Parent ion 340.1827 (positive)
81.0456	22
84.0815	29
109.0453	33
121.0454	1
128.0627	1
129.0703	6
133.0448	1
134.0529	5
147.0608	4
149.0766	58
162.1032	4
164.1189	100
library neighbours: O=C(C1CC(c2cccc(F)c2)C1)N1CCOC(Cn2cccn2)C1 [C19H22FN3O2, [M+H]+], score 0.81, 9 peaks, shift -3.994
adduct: [M+H]+
formula: C20H22FN3O
smiles: O=C(C1CC(c2ccc(F)cc2)C1)N1CCCCC1c1ncccn1
name: 2-{1-[3-(4-fluorophenyl)cyclobutanecarbonyl]piperidin-2-yl}pyrimidine
instrument: Bruker timsTOF Pro 2
collision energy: 40 eV
ccs: 185.1
